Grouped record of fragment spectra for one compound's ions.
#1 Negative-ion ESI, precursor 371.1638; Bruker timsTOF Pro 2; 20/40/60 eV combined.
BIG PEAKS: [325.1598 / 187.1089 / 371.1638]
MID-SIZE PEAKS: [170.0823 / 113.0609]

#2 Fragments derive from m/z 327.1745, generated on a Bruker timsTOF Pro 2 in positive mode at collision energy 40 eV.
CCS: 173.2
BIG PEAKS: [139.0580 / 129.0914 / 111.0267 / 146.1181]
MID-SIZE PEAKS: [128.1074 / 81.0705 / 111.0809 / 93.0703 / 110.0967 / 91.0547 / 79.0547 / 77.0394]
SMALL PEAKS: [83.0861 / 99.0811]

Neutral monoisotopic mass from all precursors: 326.1656 from 371.1638 as [M+HCOO]-; 326.1672 from 327.1745 as [M+H]+.
Molecular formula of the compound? C16H26N2O3S
Key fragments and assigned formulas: from the [M+H]+ precursor, 146.1181 C7H16NO2+; 139.0580 C8H11S+; 129.0914 C7H13O2+; 128.1074 C7H14NO+; 111.0267 C6H7S+
Name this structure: 1-{[4-(hydroxymethyl)oxan-4-yl]methyl}-3-[1-(5-methylthiophen-2-yl)propan-2-yl]urea
Connectivity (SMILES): Cc1ccc(CC(C)NC(=O)NCC2(CO)CCOCC2)s1
